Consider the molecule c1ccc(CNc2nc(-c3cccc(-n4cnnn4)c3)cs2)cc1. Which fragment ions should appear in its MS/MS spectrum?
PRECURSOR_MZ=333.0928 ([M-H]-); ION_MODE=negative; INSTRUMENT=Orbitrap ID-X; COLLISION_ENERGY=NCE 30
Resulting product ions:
**minor** 70.983, 167.035, 187.020, 333.090 [C17H13N6S-]
**moderate** 173.017 [C9H5N2S-], 213.023 [C10H5N4S-], 242.037 [C10H6N6S-]
**major** 142.040, 172.009 [C9H4N2S-], 214.031
